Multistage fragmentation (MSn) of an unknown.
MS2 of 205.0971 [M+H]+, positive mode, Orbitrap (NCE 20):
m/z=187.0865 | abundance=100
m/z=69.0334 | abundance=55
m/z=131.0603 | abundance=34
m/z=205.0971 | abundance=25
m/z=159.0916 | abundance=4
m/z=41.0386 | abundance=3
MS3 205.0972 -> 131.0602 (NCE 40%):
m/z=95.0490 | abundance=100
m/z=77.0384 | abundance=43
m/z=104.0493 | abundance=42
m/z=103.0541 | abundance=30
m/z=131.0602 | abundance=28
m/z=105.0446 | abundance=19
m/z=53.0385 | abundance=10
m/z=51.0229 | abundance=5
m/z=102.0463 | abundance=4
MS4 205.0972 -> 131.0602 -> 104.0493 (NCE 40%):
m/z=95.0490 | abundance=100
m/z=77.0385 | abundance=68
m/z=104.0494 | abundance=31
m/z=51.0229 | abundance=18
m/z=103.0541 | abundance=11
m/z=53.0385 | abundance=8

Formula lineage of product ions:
C11H13N2O2+ -(C3H6O2)-> C8H7N2+ -(CHN)-> C7H6N+
{"formula": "C11H12N2O2", "smiles": "CC(Cn1ncc2ccccc21)C(=O)O"}
